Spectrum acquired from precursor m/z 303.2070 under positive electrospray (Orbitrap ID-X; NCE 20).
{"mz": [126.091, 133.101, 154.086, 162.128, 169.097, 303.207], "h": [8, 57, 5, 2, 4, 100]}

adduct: [M+H]+
neutral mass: 302.1994
candidate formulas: C18H26N2O2 (+1.0 ppm), C15H27FN2O3 (-2.8 ppm), C16H31O3P (-4.5 ppm); 6 CHNOPSFCl formulas within 5 ppm
formula: C18H26N2O2
groups: amide, secondary amine, benzene ring, pyrrolidine
smiles: CC(C)c1ccc(CNC(=O)C23CCOCC2CNC3)cc1
name: rac-(3aR,7aR)-N-{[4-(propan-2-yl)phenyl]methyl}-octahydropyrano[3,4-c]pyrrole-7a-carboxamide
